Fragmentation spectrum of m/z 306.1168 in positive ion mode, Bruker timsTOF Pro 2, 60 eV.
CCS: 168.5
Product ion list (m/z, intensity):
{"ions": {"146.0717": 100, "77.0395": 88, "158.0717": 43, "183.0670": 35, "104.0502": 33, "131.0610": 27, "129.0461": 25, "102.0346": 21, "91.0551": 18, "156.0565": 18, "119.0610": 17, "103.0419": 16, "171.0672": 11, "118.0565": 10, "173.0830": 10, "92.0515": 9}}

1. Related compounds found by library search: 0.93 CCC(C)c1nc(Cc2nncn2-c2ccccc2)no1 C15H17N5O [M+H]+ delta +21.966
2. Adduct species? [M+H]+
3. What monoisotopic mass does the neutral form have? 305.1088
4. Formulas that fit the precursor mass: C11H14F3N5O2 (-1.4 ppm), C14H13F2N5O (+2.3 ppm), C12H19NO8 (-5.1 ppm), C10H20N5O2PS (+6.5 ppm), C8H16ClN9O2 (-6.6 ppm); 38 CHNOPSFCl formulas within 10 ppm
5. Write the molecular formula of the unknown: C14H13F2N5O
6. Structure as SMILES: o1nc(Cc2nncn2-c2ccccc2)nc1CCC(F)F
